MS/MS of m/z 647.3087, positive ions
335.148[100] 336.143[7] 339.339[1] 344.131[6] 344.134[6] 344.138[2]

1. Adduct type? [2M+Na]+
2. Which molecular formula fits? C17H20N4O2
3. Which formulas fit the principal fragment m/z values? 335.148 C17H20N4NaO2+
4. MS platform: Bruker timsTOF Pro 2
5. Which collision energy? 20 eV
